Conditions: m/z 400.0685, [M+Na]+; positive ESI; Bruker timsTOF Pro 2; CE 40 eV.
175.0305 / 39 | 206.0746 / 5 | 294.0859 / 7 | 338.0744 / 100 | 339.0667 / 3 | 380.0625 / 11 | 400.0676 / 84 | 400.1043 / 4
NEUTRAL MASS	377.0787
FORMULA	C18H11F4N3O2
FRAGMENTS	380.0625 C18H10F3N3NaO2+, 338.0744 C18H10F2N3O2+
NEUTRAL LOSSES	FH (hydrogen fluoride) to 380.0625
SMILES	O=C(Nc1ccccc1C(F)(F)F)c1nn(-c2ccc(F)cc2)ccc1=O
